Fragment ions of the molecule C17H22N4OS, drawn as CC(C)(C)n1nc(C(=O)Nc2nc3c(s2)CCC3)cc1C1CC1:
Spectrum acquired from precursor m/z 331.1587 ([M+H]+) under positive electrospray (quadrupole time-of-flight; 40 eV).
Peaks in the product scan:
77.039 67
135.056 999 C7H7N2O+
141.049 542 C6H9N2S+
257.086 148 C13H13N4S+
275.096 101 C13H15N4OS+
CCS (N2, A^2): 185.6
